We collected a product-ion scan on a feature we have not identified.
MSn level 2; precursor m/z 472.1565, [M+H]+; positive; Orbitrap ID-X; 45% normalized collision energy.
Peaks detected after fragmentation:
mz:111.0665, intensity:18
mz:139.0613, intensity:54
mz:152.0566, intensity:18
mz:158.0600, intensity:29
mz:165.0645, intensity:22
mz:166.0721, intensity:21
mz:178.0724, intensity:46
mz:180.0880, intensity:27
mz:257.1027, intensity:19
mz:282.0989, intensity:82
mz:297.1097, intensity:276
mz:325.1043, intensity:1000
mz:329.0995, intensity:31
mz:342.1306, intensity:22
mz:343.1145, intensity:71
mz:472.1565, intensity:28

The [M+H]+ assignment implies a neutral mass of 472.1565 - 1.0073 = 471.1492 Da.
Searched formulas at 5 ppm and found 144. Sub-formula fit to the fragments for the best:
C22H26N5O3PS -0.4 ppm, 100%
C21H22FN7O3S +0.7 ppm, 100%
C20H29N3O6S2 -1.2 ppm, 99%
C20H21N7O7 -2.2 ppm, 100%
Coverage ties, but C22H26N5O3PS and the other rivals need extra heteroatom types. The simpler C20H21N7O7 is right (-2.2 ppm; RDBE 14).
Peak-by-peak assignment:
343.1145 C15H15N6O4+, loss of pyroglutamic acid (C5H7NO3)
325.1043 C15H13N6O3+, loss of C5H9NO4
297.1097 C14H13N6O2+, loss of C6H9NO5
282.0989 C14H12N5O2+, loss of C6H10N2O5
178.0724 C7H8N5O+, loss of C13H14N2O6
139.0613 C5H7N4O+, loss of C15H15N3O6
Structural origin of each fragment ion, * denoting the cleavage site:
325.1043 *C(=O)c1ccc(N2CC3CNc4[nH]c(N)nc(=O)c4N3C2=O)cc1
297.1097 *c1ccc(N2CC3CNc4[nH]c(N)nc(=O)c4N3C2=O)cc1
282.0989 *c1ccc(N2CC3CNc4[nH]c(*)nc(=O)c4N3C2=O)cc1
178.0724 *CC1CNc2[nH]c(N)nc(=O)c2N1*
Structure: Nc1nc(=O)c2c([nH]1)NCC1CN(c3ccc(C(=O)NC(CCC(=O)O)C(=O)O)cc3)C(=O)N21 (C20H21N7O7).
